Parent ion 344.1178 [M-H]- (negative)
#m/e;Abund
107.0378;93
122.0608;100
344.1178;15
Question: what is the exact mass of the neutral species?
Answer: 345.1244
Question: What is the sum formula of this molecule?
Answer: C18H20ClN3O2
Question: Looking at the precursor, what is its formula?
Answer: C18H19ClN3O2-
Question: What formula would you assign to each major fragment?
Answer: 122.0608 C7H8NO-
Question: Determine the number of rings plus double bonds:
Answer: 10
Question: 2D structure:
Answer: COc1cccc(CC(=O)NC2CCN(c3ccc(Cl)cc3)C2)n1
Question: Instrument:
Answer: Bruker timsTOF Pro 2
Question: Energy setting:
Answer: 20/40/60 eV combined
Question: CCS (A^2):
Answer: 190.0
